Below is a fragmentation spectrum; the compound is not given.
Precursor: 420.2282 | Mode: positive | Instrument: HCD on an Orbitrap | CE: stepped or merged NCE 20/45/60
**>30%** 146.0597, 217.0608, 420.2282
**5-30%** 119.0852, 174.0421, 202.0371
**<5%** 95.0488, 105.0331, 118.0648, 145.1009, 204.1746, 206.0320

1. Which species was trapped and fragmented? [M+H]+
2. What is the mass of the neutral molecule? 419.2209
3. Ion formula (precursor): C25H30N3O3+
4. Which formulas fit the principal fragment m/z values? 217.0608 C11H9N2O3+; 202.0371 C10H6N2O3+; 174.0421 C9H6N2O2+; 146.0597 C9H8NO+; 119.0852 C9H11+
5. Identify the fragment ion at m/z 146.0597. C9H8NO+
6. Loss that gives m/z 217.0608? C14H21N
7. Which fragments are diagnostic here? 105.0331 = benzoyl
8. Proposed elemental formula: C25H29N3O3
9. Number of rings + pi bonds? 13
10. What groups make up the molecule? amide; imide; urea; benzene ring; piperidine
11. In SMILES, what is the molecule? c1cc(C)c(C)cc1CC1CCN(C(=O)c2ccc(C3(C)NC(=O)NC3=O)cc2)CC1
